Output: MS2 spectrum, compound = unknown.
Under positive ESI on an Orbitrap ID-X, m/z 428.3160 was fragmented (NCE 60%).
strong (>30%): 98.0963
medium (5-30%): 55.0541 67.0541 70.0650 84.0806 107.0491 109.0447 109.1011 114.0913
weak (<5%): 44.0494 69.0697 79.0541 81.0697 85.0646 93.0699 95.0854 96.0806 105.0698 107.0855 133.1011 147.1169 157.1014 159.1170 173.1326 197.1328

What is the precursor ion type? [M+H]+
Proposed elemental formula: C27H41NO3
What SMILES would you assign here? CC1=C2CC3C(CC(=O)C4CC(O)CCC43C)C2CCC12OC1CC(C)CNC1C2C
Assigned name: Peimisine
Family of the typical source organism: Liliaceae
